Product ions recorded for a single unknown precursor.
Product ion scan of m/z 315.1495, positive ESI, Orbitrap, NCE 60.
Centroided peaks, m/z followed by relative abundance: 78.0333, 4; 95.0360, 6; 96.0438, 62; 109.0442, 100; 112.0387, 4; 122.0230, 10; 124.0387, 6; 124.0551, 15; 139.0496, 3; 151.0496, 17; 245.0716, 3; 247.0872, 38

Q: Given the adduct [M+H]+, what is the neutral mass? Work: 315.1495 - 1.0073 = 314.1422 Da.
The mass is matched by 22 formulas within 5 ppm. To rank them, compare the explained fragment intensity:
C18H19FN2O2 -2.7 ppm, 100%
C11H16F2N8O +2.3 ppm, 70%
C11H19FN8S -4.8 ppm, 60%
In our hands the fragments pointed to C18H19FN2O2: -2.7 ppm, RDBE 10.
Product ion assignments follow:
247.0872 C13H12FN2O2+, loss of C5H8
151.0496 C7H7N2O2+, loss of C11H13F
124.0551 C7H7FN+, loss of C11H13NO2
109.0442 C7H6F+, loss of C11H14N2O2; fluorobenzyl
96.0438 C5H6NO+, loss of C13H14FNO
Q: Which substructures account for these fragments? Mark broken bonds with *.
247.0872 *Oc1cc(C(=O)NCc2ccc(F)cc2)ccn1
151.0496 *CNC(=O)c1ccnc(O*)c1
124.0551 *NCc1ccc(F)cc1
109.0442 *Cc1ccc(F)cc1
Our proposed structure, O=C(NCc1ccc(F)cc1)c1ccnc(OC2CCCC2)c1, matches the formula C18H19FN2O2.
